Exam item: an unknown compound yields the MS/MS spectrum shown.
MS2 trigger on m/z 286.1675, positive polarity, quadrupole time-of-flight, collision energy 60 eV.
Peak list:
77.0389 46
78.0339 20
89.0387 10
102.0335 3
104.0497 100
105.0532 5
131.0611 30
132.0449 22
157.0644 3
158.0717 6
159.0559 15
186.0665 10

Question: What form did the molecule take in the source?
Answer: [M+H]+
Question: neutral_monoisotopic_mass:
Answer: 285.1590
Question: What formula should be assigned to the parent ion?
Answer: C15H20N5O+
Question: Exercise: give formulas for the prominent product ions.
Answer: 186.0665 C10H8N3O+, 158.0717 C9H8N3+, 132.0449 C8H6NO+, 104.0497 C7H6N+, 102.0335 C7H4N+, 89.0387 C7H5+, 78.0339 C5H4N+, 77.0389 C6H5+
Question: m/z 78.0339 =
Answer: C5H4N+
Question: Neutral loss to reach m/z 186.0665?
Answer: C5H12N2
Question: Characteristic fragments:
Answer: 77.0389 = phenyl
Question: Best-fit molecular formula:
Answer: C15H19N5O
Question: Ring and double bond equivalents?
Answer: 9
Question: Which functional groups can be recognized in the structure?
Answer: amide; primary amine; benzene ring; piperidine
Question: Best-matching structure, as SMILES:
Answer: Cc1cc(C(=O)N2CCCC(N)C2)ccc1-n1cncn1
